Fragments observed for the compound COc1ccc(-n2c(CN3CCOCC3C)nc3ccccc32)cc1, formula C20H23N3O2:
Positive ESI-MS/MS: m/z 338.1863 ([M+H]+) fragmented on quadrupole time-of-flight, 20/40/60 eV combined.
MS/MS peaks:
mz 237.1029 abund 100 | mz 206.0846 abund 69 | mz 338.1871 abund 66 | mz 114.0923 abund 59 | mz 222.0792 abund 17 | mz 193.0768 abund 13 | mz 194.0844 abund 13 | mz 205.0767 abund 8.
CCS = 185.4
